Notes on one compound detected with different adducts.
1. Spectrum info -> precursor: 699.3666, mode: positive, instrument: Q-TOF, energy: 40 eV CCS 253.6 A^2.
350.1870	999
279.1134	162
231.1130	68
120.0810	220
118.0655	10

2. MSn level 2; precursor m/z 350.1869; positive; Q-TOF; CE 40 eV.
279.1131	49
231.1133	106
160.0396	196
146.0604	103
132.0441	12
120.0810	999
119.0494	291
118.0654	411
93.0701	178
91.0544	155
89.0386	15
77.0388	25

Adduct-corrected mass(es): 349.1797 from 699.3666 as [2M+H]+, 349.1796 from 350.1869 as [M+H]+.
1. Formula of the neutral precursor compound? C21H23N3O2
2. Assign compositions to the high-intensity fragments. from the [M+H]+ precursor, 160.0396 C9H6NO2+; 120.0810 C8H10N+; 119.0494 C8H7O+; 118.0654 C8H8N+; 93.0701 C7H9+
3. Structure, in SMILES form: O=C(NCc1cccc(C(=O)N2CCCC2)c1)N1Cc2ccccc2C1
